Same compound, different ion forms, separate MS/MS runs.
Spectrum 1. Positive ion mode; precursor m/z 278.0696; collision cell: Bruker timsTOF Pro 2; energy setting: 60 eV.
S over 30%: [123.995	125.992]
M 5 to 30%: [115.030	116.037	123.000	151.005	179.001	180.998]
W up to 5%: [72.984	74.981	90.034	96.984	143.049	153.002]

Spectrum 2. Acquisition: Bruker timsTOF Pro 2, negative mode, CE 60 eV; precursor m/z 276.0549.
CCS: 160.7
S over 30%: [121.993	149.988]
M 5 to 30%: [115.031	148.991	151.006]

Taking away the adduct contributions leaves 277.0623 from 278.0696 as [M+H]+, 277.0622 from 276.0549 as [M-H]-.
Q: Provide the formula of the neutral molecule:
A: C13H12ClN3O2
Q: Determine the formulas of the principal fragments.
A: from the [M+H]+ precursor, 179.001 C8H4ClN2O+, 151.005 C7H4ClN2+, 116.037 C7H4N2+, 115.030 C7H3N2+
Q: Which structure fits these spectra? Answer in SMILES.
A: O=C(c1n[nH]c2ccc(Cl)cc12)N1C2COCC1C2
Q: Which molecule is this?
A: 5-chloro-3-{3-oxa-6-azabicyclo[3.1.1]heptane-6-carbonyl}-1H-indazole
